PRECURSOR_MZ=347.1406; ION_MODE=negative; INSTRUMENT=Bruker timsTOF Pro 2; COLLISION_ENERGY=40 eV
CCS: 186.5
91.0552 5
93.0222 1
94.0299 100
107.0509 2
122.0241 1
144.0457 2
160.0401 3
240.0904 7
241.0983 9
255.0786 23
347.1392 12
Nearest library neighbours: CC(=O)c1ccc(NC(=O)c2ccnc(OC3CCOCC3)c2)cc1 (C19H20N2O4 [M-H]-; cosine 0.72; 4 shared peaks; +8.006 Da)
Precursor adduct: [M-H]-
Possible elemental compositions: C21H20N2O3 (+1.4 ppm), C9H23F2N6O4P (-2.2 ppm), C17H16N8O (+9.1 ppm); 69 CHNOPSFCl formulas within 10 ppm
State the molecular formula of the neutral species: C21H20N2O3
Can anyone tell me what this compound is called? N-({3-[(benzyloxy)methyl]phenyl}methyl)-2-oxo-1,2-dihydropyridine-4-carboxamide
Structure, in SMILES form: O=C(NCc1cccc(COCc2ccccc2)c1)c1cc[nH]c(=O)c1
